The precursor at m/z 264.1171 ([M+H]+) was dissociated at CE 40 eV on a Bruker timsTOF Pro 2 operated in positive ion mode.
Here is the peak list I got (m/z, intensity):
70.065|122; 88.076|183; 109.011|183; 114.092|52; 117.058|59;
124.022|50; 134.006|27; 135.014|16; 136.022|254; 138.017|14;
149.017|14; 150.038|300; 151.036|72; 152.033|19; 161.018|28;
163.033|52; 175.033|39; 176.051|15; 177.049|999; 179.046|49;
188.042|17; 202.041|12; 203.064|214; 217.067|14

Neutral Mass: 263.1092
Precursor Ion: C13H18N3OS+
Formula: C13H17N3OS
Groups: alcohol; tertiary amine; aniline nitrogen; benzene ring; piperazine; thiazole
Smiles: OCCN1CCN(c2nc3ccccc3s2)CC1
